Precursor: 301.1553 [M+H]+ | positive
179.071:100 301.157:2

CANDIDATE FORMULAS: C12H23F3N2OS (-1.0 ppm), C17H20N2O3 (+2.1 ppm), C15H17FN6 (-6.2 ppm), C12H26F2N2S2 (-8.4 ppm), C10H25N2O6P (+10.0 ppm); 33 CHNOPSFCl formulas within 10 ppm
FORMULA: C17H20N2O3
FRAGMENTS: 179.071 C10H11O3+
GROUPS: methoxy; secondary amine; benzene ring; pyridine
SMILES: N(Cc1cc(OC)c2c(c1)OCCO2)C(C)c1cccnc1
NAME: [(8-methoxy-2,3-dihydro-1,4-benzodioxin-6-yl)methyl][1-(pyridin-3-yl)ethyl]amine
INSTRUMENT: Bruker timsTOF Pro 2
COLLISION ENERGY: 20 eV
CCS: 174.4
